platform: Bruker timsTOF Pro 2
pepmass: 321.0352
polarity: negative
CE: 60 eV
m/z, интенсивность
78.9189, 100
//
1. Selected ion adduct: [M-H]-
2. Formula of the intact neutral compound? C13H15BrN4O
3. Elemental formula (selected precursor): C13H14BrN4O-
4. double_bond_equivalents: 8
5. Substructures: amide, benzene ring, aryl bromide
6. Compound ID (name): 5-bromo-2-ethyl-N-[(1-methyl-1H-1,2,3-triazol-5-yl)methyl]benzamide
7. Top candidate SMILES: CCc1ccc(Br)cc1C(=O)NCc1cnnn1C
